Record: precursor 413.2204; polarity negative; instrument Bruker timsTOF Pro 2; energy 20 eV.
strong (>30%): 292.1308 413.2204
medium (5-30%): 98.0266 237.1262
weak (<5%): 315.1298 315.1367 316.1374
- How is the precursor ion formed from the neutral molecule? [M-H]-
- Formulas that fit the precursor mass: C21H35ClN2O4 (-2.1 ppm), C22H30N4O4 (+2.3 ppm), C12H28F2N10O4 (+3.3 ppm); 85 CHNOPSFCl formulas within 10 ppm
- What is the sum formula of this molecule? C22H30N4O4
- Major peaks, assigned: 292.1308 C14H18N3O4-; 237.1262 C12H17N2O3-; 98.0266 C4H4NO2-
- Suggested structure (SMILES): CN(Cc1ccccc1)C(=O)NCCC(=O)NC1CCC(N2C(=O)CCC2=O)CC1
